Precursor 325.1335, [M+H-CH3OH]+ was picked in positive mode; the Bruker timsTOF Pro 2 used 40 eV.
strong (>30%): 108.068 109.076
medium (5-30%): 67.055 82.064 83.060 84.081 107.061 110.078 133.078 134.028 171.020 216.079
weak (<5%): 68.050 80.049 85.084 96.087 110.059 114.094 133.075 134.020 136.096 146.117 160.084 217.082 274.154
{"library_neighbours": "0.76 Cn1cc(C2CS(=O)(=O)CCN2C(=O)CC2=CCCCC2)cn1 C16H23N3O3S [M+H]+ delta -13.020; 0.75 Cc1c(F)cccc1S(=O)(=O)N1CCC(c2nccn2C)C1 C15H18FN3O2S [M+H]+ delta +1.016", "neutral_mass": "356.1518", "formula": "C15H24N4O4S", "groups": "sulfone; methoxy; urea; pyrazole", "smiles": "C(=O)(NCC1(OC)CCC1)N1CCS(=O)(=O)CC1c1cnn(C)c1"}
